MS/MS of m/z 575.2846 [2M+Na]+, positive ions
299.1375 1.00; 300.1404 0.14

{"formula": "C15H20N2O3", "fragments": "299.1375 C15H20N2NaO3+", "instrument": "Bruker timsTOF Pro 2", "collision_energy": "20 eV", "ccs": "249.0"}
